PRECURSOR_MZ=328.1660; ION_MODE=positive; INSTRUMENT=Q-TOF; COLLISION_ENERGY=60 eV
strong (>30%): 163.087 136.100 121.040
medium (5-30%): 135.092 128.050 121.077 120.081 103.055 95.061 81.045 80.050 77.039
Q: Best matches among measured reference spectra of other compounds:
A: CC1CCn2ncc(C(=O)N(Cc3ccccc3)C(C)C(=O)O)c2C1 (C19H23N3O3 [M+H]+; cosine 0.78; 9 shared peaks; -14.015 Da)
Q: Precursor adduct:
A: [M+H]+
Q: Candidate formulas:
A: C18H21N3O3 (+1.3 ppm), C15H25ClF3NO (+3.2 ppm), C12H22N7O2P (+4.5 ppm), C11H18FN9O2 (+6.0 ppm), C14H27ClFNO4 (-7.8 ppm); 36 CHNOPSFCl formulas within 10 ppm
Q: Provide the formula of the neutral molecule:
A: C18H21N3O3
Q: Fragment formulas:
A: 163.087 C9H11N2O+, 136.100 C8H12N2+, 135.092 C8H11N2+, 128.050 C9H6N+, 121.040 C6H5N2O+, 103.055 C8H7+, 95.061 C5H7N2+, 81.045 C4H5N2+
Q: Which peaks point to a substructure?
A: 120.081 = phenylalanine immonium; 77.039 = phenyl
Q: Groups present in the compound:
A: carboxylic acid, amide, benzene ring, pyrazole
Q: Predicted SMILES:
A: CC1CCn2ncc(C(=O)NC(Cc3ccccc3)C(=O)O)c2C1
